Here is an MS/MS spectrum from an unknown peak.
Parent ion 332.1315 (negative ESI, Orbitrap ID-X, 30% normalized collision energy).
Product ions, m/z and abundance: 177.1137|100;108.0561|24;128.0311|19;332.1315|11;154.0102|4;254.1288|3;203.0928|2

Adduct [M-H]- -> M = 332.1315 + 1.0073 = 333.1388 Da
Tolerance 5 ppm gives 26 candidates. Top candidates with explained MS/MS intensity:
C12H24N5O2PS -0.2 ppm, 85%
C11H20FN7O2S +1.4 ppm, 97%
C10H19N7O6 -2.7 ppm, 97%
C16H17F2N5O -4.0 ppm, 100%
C14H19N7OS +4.8 ppm, 83%
Formula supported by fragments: C16H17F2N5O, -4.0 ppm, RDBE 10.
Interpreting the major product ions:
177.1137 C9H13N4-, loss of C7H3F2NO
128.0311 C6H4F2N-, loss of C10H12N4O
108.0561 C5H6N3-, loss of C11H10F2N2O
Verdict: N-(3,5-difluorophenyl)-4-(6-methylpyridazin-3-yl)piperazine-1-carboxamide, formula C16H17F2N5O, SMILES Cc1ccc(N2CCN(C(=O)Nc3cc(F)cc(F)c3)CC2)nn1.
